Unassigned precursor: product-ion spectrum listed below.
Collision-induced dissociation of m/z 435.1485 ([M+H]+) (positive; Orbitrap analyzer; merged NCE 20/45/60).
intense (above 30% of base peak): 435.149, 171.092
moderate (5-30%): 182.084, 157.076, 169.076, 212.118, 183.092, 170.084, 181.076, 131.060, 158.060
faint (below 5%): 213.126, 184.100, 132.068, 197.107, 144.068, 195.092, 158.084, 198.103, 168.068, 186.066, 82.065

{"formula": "C23H22N4O3S", "rdbe": "15", "groups": "sulfonamide, benzene ring, pyridine, piperidine", "smiles": "c1(S(=O)(=O)N2CCC(c3ccc4cccnc4n3)CC2)ccc(-c2coc(C)n2)cc1", "name": "2-{1-[4-(2-methyl-1,3-oxazol-4-yl)benzenesulfonyl]piperidin-4-yl}-1,8-naphthyridine"}
